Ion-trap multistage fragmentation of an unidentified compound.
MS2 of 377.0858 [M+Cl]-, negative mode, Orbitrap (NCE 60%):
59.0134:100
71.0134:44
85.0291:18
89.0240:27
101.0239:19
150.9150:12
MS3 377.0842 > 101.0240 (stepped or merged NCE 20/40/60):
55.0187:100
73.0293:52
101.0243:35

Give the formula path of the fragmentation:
C12H22ClO11- -(C8H17ClO8)-> C4H5O3-
- Which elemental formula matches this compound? C12H22O11
- Which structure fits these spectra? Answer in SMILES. O=CC(O)C(O)C(O)C(O)COC1OC(CO)C(O)C(O)C1O
- Identity: Melibiose, pure
